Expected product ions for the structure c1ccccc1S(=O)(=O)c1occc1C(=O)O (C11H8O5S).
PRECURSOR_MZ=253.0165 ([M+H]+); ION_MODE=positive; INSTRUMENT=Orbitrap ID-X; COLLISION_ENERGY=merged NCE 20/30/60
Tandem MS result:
> 30 %: 97.010; 125.005; 153.000; 235.006; 253.016 | 5–30 %: 53.038; 68.979; 95.049; 109.010; 137.005; 163.021
